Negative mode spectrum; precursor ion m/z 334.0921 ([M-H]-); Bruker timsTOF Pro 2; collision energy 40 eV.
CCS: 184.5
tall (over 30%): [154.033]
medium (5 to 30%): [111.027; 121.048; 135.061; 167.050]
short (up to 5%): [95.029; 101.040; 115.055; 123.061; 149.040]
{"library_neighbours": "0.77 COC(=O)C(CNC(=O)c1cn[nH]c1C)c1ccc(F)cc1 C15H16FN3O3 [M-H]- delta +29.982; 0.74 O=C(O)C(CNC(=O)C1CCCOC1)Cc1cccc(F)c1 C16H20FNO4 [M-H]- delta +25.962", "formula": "C17H18FNO3S", "smiles": "Cc1cc(C(=O)NCC(Cc2cccc(F)c2)C(=O)O)c(C)s1", "name": "3-[(2,5-dimethylthiophen-3-yl)formamido]-2-[(3-fluorophenyl)methyl]propanoic acid"}
